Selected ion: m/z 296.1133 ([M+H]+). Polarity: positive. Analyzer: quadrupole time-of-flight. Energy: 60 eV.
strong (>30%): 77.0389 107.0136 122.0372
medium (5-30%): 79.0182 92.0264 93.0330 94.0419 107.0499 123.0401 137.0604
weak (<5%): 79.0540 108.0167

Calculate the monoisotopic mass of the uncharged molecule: 295.1056. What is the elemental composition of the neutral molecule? C14H17NO6. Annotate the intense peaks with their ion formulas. 122.0372 C7H6O2+; 94.0419 C6H6O+; 92.0264 C6H4O+; 79.0182 C5H3O+; 77.0389 C6H5+. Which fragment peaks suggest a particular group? 77.0389 = phenyl. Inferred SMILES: COc1cc(OC)cc(C(=O)N2CCOC(C(=O)O)C2)c1.
